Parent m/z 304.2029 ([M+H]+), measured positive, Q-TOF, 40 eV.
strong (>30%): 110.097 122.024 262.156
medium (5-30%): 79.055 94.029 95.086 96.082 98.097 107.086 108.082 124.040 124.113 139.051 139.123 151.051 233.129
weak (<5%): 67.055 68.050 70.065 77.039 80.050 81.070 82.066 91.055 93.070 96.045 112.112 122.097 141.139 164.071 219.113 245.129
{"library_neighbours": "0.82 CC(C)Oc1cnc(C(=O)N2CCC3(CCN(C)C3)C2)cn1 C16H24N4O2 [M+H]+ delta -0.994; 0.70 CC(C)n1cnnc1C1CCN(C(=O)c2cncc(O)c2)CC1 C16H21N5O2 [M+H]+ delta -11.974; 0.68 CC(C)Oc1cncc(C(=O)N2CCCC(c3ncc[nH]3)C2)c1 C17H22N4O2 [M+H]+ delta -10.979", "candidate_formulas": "C14H26FN3O3 (-0.6 ppm), C17H25N3O2 (+3.1 ppm), C12H26ClN7 (+5.9 ppm), C12H23F2N7 (-8.8 ppm); 11 CHNOPSFCl formulas within 10 ppm", "formula": "C17H25N3O2", "fragments": "262.156 C14H20N3O2+, 122.024 C6H4NO2+, 110.097 C7H12N+", "smiles": "CC(C)Oc1cncc(C(=O)N2CCC3(CCCNC3)C2)c1", "name": "2-[5-(propan-2-yloxy)pyridine-3-carbonyl]-2,7-diazaspiro[4.5]decane"}
